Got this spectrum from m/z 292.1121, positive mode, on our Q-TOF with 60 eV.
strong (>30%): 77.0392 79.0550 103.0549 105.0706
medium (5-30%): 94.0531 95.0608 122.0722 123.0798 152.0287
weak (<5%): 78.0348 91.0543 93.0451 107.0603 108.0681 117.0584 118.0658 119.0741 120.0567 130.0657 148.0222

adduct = [M+H]+
formula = C14H17N3O2S
smiles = CCc1ccccc1S(=O)(=O)NCc1nccc(C)n1
